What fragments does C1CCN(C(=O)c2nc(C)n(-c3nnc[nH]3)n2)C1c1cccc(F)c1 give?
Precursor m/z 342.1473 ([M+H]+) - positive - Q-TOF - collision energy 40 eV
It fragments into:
| m/z | rel. int. |
|---|---|
| 109.0458 | 390 |
| 129.0708 | 85 |
| 134.0534 | 65 |
| 136.0266 | 70 |
| 147.0617 | 65 |
| 149.0770 | 487 |
| 177.0526 | 999 |
| 195.0635 | 76 |
CCS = 181.3
